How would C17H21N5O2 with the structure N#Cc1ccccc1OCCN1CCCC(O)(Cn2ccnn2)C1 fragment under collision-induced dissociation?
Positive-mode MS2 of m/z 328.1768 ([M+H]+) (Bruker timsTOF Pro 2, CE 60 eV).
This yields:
80.0494 (21.0), 82.0655 (28.9), 83.0724 (41.0), 84.0449 (17.0),
91.0561 (23.8), 92.0498 (22.4), 93.0705 (14.8), 94.0656 (100.0),
95.0737 (78.3), 96.0820 (36.5), 108.0809 (67.6), 109.0861 (39.0),
110.0976 (87.8), 118.0656 (24.7), 119.0373 (18.2), 119.0493 (17.2),
120.0441 (40.2), 122.0978 (68.6), 146.0596 (55.4), 243.1500 (18.4)
